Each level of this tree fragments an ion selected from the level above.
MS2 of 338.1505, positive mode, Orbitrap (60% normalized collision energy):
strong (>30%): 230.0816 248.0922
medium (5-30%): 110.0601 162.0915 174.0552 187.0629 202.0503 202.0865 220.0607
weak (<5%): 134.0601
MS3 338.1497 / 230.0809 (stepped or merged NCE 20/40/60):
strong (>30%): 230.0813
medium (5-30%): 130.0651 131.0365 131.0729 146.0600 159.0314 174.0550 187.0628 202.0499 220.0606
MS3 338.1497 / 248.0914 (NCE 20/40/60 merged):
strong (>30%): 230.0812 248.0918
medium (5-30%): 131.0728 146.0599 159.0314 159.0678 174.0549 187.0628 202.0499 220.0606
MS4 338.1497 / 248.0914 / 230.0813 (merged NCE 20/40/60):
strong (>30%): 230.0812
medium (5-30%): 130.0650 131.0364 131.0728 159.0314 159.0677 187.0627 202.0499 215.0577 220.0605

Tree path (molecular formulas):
C19H20N3O3+, minus C6H8N2 gives C13H12NO3+
{"adduct": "[M+H]+", "formula": "C19H19N3O3", "smiles": "CCn1cc(C(=O)NCc2ccccn2)c(=O)c2cc(OC)ccc21", "name": "1-ethyl-6-methoxy-4-oxo-N-(pyridin-2-ylmethyl)-1,4-dihydroquinoline-3-carboxamide"}
